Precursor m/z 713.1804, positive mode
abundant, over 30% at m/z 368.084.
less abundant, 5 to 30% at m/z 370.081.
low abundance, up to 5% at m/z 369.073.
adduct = [2M+Na]+
neutral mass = 345.0947
formula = C17H16FN3O2S
instrument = Bruker timsTOF Pro 2
collision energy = 40 eV
ccs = 249.9
